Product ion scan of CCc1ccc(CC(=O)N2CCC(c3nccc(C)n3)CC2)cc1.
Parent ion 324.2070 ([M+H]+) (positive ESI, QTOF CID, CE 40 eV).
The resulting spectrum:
161.108	999
178.134	944
119.086	831
176.119	383
91.054	142
135.092	90
97.076	67
117.070	64
Ion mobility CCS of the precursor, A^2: 185.6
